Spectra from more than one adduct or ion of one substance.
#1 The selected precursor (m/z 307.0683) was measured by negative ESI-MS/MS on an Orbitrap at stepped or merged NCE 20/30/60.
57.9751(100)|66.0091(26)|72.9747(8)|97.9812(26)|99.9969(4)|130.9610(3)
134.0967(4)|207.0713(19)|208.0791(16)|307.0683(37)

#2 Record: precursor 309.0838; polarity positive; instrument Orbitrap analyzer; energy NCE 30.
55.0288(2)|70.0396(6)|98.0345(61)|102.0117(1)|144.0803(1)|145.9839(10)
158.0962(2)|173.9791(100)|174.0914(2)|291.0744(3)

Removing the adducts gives 308.0756 from 307.0683 as [M-H]-, 308.0765 from 309.0838 as [M+H]+.
Question: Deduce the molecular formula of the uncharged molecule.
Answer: C13H16N4OS2
Question: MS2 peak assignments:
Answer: from the [M+H]+ precursor, 291.0744 C13H15N4S2+; 173.9791 C4H4N3OS2+; 145.9839 C3H4N3S2+
Question: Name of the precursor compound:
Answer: 2-[(5-amino-1,3,4-thiadiazol-2-yl)sulfanyl]-N-(2-ethyl-6-methylphenyl)acetamide
Question: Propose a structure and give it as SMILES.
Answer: CCc1cccc(C)c1NC(=O)CSc1nnc(N)s1
